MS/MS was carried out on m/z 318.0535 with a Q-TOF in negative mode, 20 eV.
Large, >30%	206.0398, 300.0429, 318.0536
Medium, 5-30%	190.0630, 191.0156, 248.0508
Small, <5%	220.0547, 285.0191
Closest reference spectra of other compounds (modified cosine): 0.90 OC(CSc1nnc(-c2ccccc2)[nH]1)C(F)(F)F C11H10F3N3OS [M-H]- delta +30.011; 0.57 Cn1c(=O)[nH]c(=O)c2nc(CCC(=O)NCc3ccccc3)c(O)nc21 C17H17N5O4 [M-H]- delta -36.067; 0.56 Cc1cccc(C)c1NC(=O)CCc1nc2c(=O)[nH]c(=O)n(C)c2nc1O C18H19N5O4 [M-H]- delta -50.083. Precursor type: [M-H]-. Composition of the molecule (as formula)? C12H12F3N3O2S. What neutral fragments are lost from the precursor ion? H2O (water) to 300.0429. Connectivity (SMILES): COc1ccc(-c2nnc(SCC(O)C(F)(F)F)[nH]2)cc1.
